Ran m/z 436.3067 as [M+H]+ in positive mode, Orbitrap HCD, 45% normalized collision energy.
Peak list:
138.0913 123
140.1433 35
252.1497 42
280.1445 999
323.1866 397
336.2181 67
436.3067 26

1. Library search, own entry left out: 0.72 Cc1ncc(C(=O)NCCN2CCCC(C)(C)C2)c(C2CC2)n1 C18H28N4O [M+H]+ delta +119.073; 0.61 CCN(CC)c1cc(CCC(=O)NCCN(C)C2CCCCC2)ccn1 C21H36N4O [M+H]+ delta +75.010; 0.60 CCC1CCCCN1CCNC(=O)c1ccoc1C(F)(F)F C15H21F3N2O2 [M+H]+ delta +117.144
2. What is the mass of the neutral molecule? 435.2998
3. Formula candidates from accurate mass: C26H37N5O (-0.9 ppm), C25H41NO5 (+2.2 ppm), C24H42N3O2P (-4.7 ppm); 14 CHNOPSFCl formulas within 5 ppm
4. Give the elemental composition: C26H37N5O
5. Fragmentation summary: 336.2181 C20H26N5+; 323.1866 C19H23N4O+; 280.1445 C17H18N3O+; 252.1497 C16H18N3+; 138.0913 C8H12NO+
6. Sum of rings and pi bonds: 11
7. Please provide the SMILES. Cc1ccc(-c2ccc(N3CCCC(C(=O)NCCN(C)C4CCCCC4)C3)nn2)cc1
